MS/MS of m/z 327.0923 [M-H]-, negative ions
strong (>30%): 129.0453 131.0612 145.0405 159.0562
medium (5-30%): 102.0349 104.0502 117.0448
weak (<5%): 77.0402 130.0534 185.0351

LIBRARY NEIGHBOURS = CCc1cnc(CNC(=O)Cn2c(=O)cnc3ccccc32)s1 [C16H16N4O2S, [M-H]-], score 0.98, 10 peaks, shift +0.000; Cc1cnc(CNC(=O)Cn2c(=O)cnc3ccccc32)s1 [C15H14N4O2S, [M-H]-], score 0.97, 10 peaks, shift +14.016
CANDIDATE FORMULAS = C10H15F3N4O5 (+0.4 ppm), C16H16N4O2S (+0.5 ppm), C11H17ClN8S (+3.2 ppm), C9H18F5N2O3P (+6.3 ppm), C12H22ClFN2O3S (-8.5 ppm); 69 CHNOPSFCl formulas within 10 ppm
FORMULA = C16H16N4O2S
SMILES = Cc1nc(CNC(=O)Cn2c(=O)cnc3ccccc32)sc1C
INSTRUMENT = Bruker timsTOF Pro 2
COLLISION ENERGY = 40 eV
CCS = 178.0
